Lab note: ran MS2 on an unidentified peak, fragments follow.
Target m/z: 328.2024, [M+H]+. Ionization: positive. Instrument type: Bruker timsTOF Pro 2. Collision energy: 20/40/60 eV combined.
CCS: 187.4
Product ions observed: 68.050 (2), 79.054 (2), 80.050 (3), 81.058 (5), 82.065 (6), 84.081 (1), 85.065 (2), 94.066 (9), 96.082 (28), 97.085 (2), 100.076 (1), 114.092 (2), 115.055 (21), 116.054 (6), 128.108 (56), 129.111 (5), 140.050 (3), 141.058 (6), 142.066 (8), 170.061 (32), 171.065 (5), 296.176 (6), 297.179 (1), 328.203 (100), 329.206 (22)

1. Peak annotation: 170.061 C11H8NO+, 128.108 C7H14NO+, 96.082 C6H10N+
2. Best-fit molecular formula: C19H25N3O2
3. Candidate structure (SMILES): COC1CC(CN(C)C(=O)c2ccc(C3(C#N)CC3)cc2)N(C)C1
